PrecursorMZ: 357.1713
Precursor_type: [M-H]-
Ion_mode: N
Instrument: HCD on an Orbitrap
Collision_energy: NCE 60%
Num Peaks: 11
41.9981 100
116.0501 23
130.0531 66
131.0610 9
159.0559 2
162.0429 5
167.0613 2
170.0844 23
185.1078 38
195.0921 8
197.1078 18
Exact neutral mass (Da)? 358.1794. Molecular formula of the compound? C22H22N4O. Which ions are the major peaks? 185.1078 C12H13N2-, 170.0844 C11H10N2-, 130.0531 C8H6N2-, 116.0501 C8H6N-, 41.9981 CNO-. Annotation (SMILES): Cc1cc(C#N)ccc1C(=O)N1CCC(Cc2nc3ccccc3[nH]2)CC1. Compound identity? 4-{4-[(1H-1,3-benzodiazol-2-yl)methyl]piperidine-1-carbonyl}-3-methylbenzonitrile.
